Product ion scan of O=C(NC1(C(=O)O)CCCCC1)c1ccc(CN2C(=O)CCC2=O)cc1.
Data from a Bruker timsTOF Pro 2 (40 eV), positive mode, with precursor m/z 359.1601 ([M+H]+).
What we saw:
+++ (above 30% of base peak) at m/z 216.066 [C12H10NO3+].
++ (5-30%) at m/z 98.097 [C6H12N+]; 105.034 [C7H5O+]; 188.071 [C11H10NO2+].
+ (below 5%) at m/z 106.066 [C7H8N+]; 107.049 [C7H7O+]; 132.081 [C9H10N+]; 117.070.
Ion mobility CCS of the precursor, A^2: 191.5
